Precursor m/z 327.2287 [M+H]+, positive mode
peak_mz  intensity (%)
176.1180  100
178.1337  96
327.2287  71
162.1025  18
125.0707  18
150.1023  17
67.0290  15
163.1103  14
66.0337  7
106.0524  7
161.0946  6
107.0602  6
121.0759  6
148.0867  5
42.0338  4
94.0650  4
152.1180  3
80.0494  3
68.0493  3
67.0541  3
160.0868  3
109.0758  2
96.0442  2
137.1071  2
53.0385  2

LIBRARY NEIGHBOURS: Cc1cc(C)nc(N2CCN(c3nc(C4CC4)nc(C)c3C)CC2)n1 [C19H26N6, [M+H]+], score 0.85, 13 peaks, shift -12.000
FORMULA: C18H26N6
FRAGMENTS: 178.1337 C10H16N3+; 176.1180 C10H14N3+; 163.1103 C9H13N3+; 162.1025 C9H12N3+; 150.1023 C8H12N3+
GROUPS: piperazine; pyrimidine
SMILES: c1(C)cc(C)nc(N2CCN(c3nc(C)nc(C)c3CC)CC2)n1
NAME: 4-[4-(4,6-dimethylpyrimidin-2-yl)piperazin-1-yl]-5-ethyl-2,6-dimethylpyrimidine
INSTRUMENT: Orbitrap ID-X, MSn scans merged into one pseudo-MS2
COLLISION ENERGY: NCE 20/40/45/60 merged
